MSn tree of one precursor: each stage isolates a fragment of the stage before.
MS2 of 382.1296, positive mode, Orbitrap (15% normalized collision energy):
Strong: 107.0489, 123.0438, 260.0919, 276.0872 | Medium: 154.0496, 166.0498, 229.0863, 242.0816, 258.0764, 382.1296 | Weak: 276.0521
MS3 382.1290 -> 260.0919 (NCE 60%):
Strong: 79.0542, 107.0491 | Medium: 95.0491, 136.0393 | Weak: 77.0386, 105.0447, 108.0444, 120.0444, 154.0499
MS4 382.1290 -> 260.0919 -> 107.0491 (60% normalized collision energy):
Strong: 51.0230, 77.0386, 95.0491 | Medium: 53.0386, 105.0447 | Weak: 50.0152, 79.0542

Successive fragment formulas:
C21H20NO6+ -(C7H6O2)-> C14H14NO4+ -(C7H7NO3)-> C7H7O+
ADDUCT: [M+H]+
FORMULA: C21H19NO6
CLASS: Benzenoids > Benzene and substituted derivatives > Phenylmethylamines
SMILES: O=C(O)c1cc(N(Cc2ccccc2O)Cc2cc(O)ccc2O)ccc1O
NAME: Lavendustin A
